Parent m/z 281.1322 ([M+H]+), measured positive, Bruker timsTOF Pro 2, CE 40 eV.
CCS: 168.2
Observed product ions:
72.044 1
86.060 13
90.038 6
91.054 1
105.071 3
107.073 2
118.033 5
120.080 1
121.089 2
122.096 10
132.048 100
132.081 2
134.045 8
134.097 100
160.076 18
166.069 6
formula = C14H20N2O2S
smiles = O=C(CSCC(=O)Nc1ccc(C)c(C)c1)N(C)C
